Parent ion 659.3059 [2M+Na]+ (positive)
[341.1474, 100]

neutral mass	318.1580
formula	C17H22N2O4
fragments	341.1474 C17H22N2NaO4+
instrument	Bruker timsTOF Pro 2
collision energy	40 eV
ccs	257.6
